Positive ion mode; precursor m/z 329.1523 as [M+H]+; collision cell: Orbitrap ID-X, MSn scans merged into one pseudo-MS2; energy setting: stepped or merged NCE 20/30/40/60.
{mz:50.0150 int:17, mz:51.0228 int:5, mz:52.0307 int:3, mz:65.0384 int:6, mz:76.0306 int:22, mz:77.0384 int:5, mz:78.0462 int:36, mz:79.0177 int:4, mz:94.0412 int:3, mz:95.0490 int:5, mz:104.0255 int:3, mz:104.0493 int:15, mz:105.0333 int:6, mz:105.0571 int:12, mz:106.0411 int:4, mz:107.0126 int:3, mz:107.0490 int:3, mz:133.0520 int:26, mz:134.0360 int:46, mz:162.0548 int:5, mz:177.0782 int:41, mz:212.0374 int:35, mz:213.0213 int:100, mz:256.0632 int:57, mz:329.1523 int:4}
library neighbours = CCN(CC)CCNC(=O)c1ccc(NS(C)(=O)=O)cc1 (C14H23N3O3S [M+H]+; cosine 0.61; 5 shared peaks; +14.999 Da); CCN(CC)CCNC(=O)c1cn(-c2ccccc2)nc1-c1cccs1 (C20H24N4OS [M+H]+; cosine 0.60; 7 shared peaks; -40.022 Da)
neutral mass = 328.1457
formula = C15H24N2O4S
fragments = 256.0632 C11H14NO4S+; 213.0213 C9H9O4S+; 134.0360 C8H6O2+
rdbe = 5
name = tiapride
smiles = CCN(CC)CCNC(=O)c1cc(S(C)(=O)=O)ccc1OC
